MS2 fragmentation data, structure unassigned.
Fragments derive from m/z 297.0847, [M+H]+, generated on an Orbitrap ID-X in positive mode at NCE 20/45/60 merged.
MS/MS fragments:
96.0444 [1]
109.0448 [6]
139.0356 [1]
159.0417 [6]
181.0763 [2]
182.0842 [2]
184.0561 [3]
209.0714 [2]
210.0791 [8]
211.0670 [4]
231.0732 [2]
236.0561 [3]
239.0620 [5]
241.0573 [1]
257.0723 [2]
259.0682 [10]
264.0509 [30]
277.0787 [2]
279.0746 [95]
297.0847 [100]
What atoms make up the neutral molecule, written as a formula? C14H11F3N2O2
What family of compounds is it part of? Benzene and substituted derivatives / Trifluoromethylbenzenes
Annotated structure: Cc1c(Nc2ncccc2C(=O)O)cccc1C(F)(F)F
Compound: Flunixin
